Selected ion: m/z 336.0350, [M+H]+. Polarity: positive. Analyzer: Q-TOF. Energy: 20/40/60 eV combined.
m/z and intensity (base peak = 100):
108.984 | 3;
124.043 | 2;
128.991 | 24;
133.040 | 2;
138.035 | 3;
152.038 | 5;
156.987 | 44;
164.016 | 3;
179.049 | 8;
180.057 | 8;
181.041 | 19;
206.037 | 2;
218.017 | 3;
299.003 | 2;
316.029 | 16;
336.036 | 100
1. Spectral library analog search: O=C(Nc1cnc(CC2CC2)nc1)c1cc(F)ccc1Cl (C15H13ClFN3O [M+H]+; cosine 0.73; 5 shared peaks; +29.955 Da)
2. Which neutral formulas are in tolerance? C15H8ClF2N3O2 (+1.2 ppm), C8H15Cl2N3O7 (-2.9 ppm), C17H7FN3O2P (+5.2 ppm), C9H15F2NO6S2 (-9.4 ppm); 94 CHNOPSFCl formulas within 10 ppm
3. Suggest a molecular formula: C15H8ClF2N3O2
4. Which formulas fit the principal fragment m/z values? 316.029 C15H8ClFN3O2+, 180.057 C8H7FN3O+, 128.991 C6H3ClF+, 108.984 C6H2Cl+
5. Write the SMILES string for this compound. O=C(Nc1cc2c(=O)[nH]cnc2cc1F)c1ccc(F)c(Cl)c1
